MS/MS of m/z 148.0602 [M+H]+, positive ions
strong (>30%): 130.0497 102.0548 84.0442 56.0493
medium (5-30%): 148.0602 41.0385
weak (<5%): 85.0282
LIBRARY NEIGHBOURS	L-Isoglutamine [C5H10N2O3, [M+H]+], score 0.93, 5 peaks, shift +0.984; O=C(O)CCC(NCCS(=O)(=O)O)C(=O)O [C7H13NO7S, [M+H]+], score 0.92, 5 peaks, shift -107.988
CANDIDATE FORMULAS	C5H9NO4 (-1.6 ppm)
FORMULA	C5H9NO4
CLASS	Carboxylic acids and derivatives / Amino acids, peptides, and analogues
SMILES	NC(CCC(=O)O)C(=O)O
NAME	D-glutamic acid
REPORTED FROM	Caenorhabditis elegans, Pisum sativum, Escherichia coli and others
INSTRUMENT	Orbitrap ID-X, MSn scans merged into one pseudo-MS2
COLLISION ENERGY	NCE 15/20/40/60 merged
